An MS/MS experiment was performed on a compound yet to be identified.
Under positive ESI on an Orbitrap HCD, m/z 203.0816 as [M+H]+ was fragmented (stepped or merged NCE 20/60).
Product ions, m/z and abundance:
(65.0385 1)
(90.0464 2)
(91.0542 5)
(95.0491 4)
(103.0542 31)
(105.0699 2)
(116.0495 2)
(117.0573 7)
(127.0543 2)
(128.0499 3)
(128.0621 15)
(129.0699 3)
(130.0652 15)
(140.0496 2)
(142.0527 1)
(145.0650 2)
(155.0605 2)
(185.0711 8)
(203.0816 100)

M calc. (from [M+H]+): 203.0816 - 1.0073 = 202.0743 Da
My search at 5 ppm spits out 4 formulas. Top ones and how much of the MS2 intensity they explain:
C11H10N2O2 +0.5 ppm, 100%
C8H14ClF3 +3.5 ppm, 0%
C6H11ClN6 +4.7 ppm, 1%
C11H10N2O2 explains m/z 185.0711 as C11H9N2O+, a fragment for which C6H11ClN6 has no subformula.
Going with C11H10N2O2 here - most fragments fit it, +0.5 ppm off, RDBE 8.
Major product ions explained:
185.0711 C11H9N2O+, loss of water (H2O)
91.0542 C7H7+, loss of C4H4N2O2
Matched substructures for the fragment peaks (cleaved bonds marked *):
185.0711 *C(=O)c1cc(-c2ccccc2C)n[nH]1
91.0542 *c1ccccc1C
Our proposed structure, Cc1ccccc1-c1cc(C(=O)O)[nH]n1, matches the formula C11H10N2O2.
